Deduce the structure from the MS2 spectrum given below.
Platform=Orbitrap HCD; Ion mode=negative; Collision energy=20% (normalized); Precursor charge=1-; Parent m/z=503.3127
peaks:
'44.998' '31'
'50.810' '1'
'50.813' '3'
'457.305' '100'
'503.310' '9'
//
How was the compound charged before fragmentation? [M+HCOO]-
Suggest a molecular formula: C27H42N2O4
Which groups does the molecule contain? amide; ketone
Proposed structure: CC12CCC(C(=O)NCCCCCNC(=O)C34CCC(C)(C(=O)C3)C4(C)C)(CC1=O)C2(C)C
